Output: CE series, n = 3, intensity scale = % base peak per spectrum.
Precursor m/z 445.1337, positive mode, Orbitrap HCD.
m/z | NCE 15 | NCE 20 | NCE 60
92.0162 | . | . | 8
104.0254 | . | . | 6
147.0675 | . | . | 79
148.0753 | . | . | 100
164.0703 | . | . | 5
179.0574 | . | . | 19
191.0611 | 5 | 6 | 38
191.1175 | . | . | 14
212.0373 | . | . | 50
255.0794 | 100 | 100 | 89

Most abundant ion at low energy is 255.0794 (C11H15N2O3S+); at high energy it is 148.0753 (C9H10NO+).
1. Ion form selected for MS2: [M+H]+
2. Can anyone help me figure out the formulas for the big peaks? 255.0794 C11H15N2O3S+; 212.0373 C9H10NO3S+; 148.0753 C9H10NO+
3. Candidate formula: C21H21FN4O4S
4. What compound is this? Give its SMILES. CN(C)S(=O)(=O)c1ccc(C(=O)NCCOc2ccc(-c3ccc(F)cc3)nn2)cc1
